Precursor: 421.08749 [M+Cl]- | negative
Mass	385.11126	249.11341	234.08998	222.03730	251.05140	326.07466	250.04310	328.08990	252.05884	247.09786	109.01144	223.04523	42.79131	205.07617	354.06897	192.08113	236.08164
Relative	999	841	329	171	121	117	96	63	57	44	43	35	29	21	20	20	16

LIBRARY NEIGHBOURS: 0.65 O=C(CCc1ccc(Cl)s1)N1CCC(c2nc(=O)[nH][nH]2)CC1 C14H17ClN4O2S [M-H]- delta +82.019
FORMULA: C22H18N4OS
PRECURSOR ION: C22H18ClN4OS-
SMILES: CNC(=O)c1ccccc1Sc1ccc2c(C=Cc3ccccn3)n[nH]c2c1
NAME: Axitinib
INSTRUMENT: Orbitrap ID-X, MSn scans merged into one pseudo-MS2
COLLISION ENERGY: NCE 15/20/40/60 merged
